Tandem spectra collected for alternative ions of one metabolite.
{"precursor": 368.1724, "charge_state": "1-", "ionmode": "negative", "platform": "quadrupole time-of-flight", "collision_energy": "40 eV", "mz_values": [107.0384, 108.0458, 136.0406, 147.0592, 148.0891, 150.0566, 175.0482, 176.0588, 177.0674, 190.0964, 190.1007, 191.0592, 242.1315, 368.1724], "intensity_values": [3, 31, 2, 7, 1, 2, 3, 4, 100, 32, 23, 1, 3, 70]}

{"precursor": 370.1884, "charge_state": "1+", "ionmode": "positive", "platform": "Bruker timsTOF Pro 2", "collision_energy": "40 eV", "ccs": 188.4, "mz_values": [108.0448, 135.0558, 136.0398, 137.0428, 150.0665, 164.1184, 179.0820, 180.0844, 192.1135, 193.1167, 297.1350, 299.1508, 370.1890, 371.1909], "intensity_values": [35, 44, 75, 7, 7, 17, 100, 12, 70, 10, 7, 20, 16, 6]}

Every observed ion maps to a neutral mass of 369.1797 from 368.1724 as [M-H]-, 369.1811 from 370.1884 as [M+H]+.
Which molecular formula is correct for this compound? C19H23N5O3. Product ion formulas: from the [M+H]+ precursor, 192.1135 C10H14N3O+; 179.0820 C9H11N2O2+; 136.0398 C7H6NO2+; 135.0558 C7H7N2O+; 108.0448 C6H6NO+. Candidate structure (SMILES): Cc1cc(C(=O)N2CCOC(c3ccnc(N4CCCC4)n3)C2)cc(O)n1.
